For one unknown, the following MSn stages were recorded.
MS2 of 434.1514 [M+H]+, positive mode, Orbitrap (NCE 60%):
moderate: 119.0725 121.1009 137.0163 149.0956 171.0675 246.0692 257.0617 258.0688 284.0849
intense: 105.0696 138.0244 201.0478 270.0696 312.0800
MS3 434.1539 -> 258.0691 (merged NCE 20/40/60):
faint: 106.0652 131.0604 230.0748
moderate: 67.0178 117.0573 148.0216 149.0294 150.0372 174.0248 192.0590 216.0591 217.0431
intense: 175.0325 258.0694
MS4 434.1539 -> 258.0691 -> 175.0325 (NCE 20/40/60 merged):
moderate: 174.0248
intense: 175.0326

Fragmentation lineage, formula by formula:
C24H24N3O3S+ -(C11H12O2)-> C13H12N3OS+
FORMULA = C24H23N3O3S
SMILES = Cc1ccc(C)c(OC(C)C(=O)Nc2ccc(-c3csc4nc(C)cc(=O)n34)cc2)c1
